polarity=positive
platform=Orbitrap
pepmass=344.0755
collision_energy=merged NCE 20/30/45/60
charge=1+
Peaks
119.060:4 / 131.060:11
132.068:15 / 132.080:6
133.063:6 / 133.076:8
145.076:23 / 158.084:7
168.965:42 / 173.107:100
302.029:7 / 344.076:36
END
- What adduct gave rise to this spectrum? [M+H]+
- Which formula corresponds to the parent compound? C17H18BrN3
- Structure, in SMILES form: c1(NCc2nc3ccccc3n2CCC)ccc(Br)cc1
